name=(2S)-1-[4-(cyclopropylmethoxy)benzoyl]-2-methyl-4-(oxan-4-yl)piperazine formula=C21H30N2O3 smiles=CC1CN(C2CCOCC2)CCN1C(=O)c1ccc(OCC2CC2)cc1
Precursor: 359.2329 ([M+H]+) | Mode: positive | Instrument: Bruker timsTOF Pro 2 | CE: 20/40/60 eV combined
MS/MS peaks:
large, > 30 %: 121.0288 [C7H5O2+]; 175.0761 [C11H11O2+]
medium, 5–30 %: 93.0337 [C6H5O+]; 359.2336 [C21H31N2O3+]
CCS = 198.9
